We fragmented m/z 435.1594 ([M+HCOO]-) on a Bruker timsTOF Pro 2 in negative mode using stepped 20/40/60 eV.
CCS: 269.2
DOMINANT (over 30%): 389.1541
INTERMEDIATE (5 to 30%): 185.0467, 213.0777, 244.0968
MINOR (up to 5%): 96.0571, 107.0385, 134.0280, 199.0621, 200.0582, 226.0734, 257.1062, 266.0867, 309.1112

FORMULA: C18H20F2N6O2
GROUPS: amide; methoxy; aniline nitrogen; benzene ring; pyrazole
SMILES: COc1ccccc1NC(=O)c1c(C)n[nH]c1NCc1cnn(CC(F)F)c1
